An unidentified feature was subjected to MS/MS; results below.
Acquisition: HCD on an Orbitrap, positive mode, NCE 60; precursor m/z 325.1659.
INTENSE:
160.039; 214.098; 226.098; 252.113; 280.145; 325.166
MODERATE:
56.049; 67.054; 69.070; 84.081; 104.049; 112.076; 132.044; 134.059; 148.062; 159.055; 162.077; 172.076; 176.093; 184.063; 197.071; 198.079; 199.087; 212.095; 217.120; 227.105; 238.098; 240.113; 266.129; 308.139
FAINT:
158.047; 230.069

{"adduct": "[M+H]+", "neutral_mass": "324.1586", "fragments": "280.145 C17H18N3O+, 252.113 C15H14N3O+, 226.098 C13H12N3O+, 214.098 C12H12N3O+, 199.087 C12H11N2O+, 198.079 C12H10N2O+, 112.076 C6H10NO+, 84.081 C5H10N+", "diagnostic_ions": "84.081 = tetrahydropyridinium (piperidine type)", "formula": "C18H20N4O2", "rdbe": "11", "smiles": "CCc1nc(N2CCC(C(N)=O)CC2)c2oc3ccccc3c2n1"}
